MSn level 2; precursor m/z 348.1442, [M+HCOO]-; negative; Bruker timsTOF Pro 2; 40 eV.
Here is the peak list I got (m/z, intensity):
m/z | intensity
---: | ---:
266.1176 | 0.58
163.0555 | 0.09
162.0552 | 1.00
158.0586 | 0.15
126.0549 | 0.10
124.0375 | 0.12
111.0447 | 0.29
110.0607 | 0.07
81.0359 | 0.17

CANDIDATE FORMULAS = C18H22FNS (+1.0 ppm), C17H21NO4 (-3.5 ppm), C9H22FN3O7 (+6.0 ppm), C18H19F2NO (+8.3 ppm); 24 CHNOPSFCl formulas within 10 ppm
FORMULA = C17H21NO4
FRAGMENTS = 266.1176 C17H16NO2-; 162.0552 C9H8NO2-; 111.0447 C6H7O2-
RDBE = 8
SMILES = O=C(NC1CC(c2ccccc2)C1)C1=CC(O)C(O)C(O)C1
NAME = (3R,4S,5R)-3,4,5-trihydroxy-N-[(1r,3r)-3-phenylcyclobutyl]cyclohex-1-ene-1-carboxamide
